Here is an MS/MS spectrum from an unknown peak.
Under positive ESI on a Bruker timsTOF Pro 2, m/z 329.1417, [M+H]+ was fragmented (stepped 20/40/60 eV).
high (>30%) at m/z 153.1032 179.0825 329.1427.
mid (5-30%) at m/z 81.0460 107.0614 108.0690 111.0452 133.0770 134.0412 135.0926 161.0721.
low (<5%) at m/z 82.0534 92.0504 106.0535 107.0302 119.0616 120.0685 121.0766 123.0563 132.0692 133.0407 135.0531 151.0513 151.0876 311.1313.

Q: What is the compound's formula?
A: C17H17FN4O2
Q: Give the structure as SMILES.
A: N#Cc1ccc(CNC(=O)C2CCCOC2c2ncc[nH]2)cc1F
